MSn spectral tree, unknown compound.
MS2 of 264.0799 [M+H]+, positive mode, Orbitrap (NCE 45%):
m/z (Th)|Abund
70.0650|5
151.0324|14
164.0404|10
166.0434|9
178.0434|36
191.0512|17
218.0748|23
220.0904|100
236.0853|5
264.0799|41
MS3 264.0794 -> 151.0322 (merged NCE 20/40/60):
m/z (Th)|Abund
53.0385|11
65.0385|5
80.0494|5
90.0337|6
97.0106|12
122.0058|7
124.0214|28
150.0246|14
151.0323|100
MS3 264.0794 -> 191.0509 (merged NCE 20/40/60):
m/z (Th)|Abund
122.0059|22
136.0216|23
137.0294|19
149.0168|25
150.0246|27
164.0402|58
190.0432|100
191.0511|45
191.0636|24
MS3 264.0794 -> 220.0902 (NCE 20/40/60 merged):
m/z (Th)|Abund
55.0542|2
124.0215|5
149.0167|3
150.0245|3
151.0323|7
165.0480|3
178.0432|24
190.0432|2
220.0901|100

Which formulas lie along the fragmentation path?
C12H14N3O2S+ -(C5H7NO2)-> C7H7N2S+
C12H14N3O2S+ -(C3H5O2)-> C9H9N3S+
C12H14N3O2S+ -(CO2)-> C11H14N3S+
formula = C12H13N3O2S
smiles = Cc1cc2c(N3CCCC3C(=O)O)ncnc2s1
